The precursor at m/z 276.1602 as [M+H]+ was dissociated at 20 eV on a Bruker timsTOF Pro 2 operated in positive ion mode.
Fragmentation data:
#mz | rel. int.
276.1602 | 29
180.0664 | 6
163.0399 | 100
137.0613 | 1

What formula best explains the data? C16H21NO3. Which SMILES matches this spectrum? CCCC1(CNC(=O)c2cccc3c2OCCO3)CC1.
